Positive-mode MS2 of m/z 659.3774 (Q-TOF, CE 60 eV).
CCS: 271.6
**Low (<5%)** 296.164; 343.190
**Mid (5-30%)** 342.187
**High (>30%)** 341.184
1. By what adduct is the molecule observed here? [2M+Na]+
2. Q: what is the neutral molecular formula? C18H26N2O3
3. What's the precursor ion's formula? C36H52N4NaO6+
